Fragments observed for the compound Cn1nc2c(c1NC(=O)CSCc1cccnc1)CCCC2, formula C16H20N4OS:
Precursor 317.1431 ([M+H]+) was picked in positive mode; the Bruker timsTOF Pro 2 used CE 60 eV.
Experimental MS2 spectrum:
{"mass": [92.0498,110.0718,124.0222,135.0922,136.0511,150.1033,152.1189,178.0982], "I": [58.1,69.1,58.8,28.8,95.8,30.6,85.1,100.0], "label": ["C6H6N+","C5H8N3+","C6H6NS+","C8H11N2+","C6H6N3O+","C8H12N3+","C8H14N3+","C9H12N3O+"]}
Ion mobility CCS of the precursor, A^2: 170.5
